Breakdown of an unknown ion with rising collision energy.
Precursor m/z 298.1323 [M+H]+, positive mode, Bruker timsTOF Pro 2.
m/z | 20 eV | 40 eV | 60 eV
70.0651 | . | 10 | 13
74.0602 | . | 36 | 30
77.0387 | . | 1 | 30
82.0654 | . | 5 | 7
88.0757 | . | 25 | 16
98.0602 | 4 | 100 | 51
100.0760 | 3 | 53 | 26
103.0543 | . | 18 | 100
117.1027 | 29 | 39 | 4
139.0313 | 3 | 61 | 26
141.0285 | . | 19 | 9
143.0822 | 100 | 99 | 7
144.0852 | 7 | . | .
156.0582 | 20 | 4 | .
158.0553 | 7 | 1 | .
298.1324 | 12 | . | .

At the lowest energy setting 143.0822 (C6H11N2O2+) is the base peak; at the highest, 103.0543 (C8H7+) is.
Question: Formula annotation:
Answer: C14H20ClN3O2
Question: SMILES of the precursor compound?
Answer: O=C(NCCc1cccc(Cl)c1)NCC1CNCCO1
Question: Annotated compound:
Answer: 3-[2-(3-chlorophenyl)ethyl]-1-[(morpholin-2-yl)methyl]urea
